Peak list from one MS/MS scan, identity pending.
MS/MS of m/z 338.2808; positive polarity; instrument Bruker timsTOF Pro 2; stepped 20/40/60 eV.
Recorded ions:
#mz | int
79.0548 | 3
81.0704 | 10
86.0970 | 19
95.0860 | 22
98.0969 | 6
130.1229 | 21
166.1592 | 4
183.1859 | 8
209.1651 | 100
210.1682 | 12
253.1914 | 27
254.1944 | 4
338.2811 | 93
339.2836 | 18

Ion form [M+H]+; neutral M computed as 338.2808 - 1.0073 = 337.2735.
8 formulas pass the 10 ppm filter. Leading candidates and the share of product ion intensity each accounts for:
C16H36FN3O3 -1.6 ppm, 16%
C19H35N3O2 +1.8 ppm, 86%
C14H36ClN7 +4.3 ppm, 18%
C12H32FN9O +6.3 ppm, 21%
C15H31N9 +9.7 ppm, 27%
Assigned: C19H35N3O2; ppm error +1.8; rings + double bonds 4.
Subformula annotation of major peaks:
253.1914 C14H25N2O2+, loss of piperidine (C5H11N)
209.1651 C12H21N2O+, loss of C7H15NO
183.1859 C11H23N2+, loss of C8H13NO2
130.1229 C7H16NO+, loss of C12H20N2O
95.0860 C7H11+, loss of C12H25N3O2
86.0970 C5H12N+, loss of C14H24N2O2
81.0704 C6H9+, loss of C13H27N3O2
These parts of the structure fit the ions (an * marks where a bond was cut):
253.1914 *C1CCC(NC(=O)NC2CCCCC2CO)CC1
209.1651 *C(=O)NC1CCC(N2CCCCC2)CC1
183.1859 *NC1CCC(N2CCCCC2)CC1
130.1229 *NC1CCCCC1CO
All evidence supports C19H35N3O2 with the connectivity O=C(NC1CCC(N2CCCCC2)CC1)NC1CCCCC1CO.
